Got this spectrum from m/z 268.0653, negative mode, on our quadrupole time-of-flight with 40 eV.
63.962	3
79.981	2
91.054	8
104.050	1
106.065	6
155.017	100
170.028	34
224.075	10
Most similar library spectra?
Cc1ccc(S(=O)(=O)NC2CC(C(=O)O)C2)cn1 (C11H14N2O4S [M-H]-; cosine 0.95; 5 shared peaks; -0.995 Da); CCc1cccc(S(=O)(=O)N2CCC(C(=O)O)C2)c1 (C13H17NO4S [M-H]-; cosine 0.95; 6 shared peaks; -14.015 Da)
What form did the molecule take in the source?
[M-H]-
Calc. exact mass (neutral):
269.0722
Assigned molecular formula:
C12H15NO4S
The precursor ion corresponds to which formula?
C12H14NO4S-
What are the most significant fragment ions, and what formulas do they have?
224.075 C11H14NO2S-, 170.028 C7H8NO2S-, 155.017 C7H7O2S-
Structure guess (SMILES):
Cc1ccc(S(=O)(=O)N2CCC(C(=O)O)C2)cc1
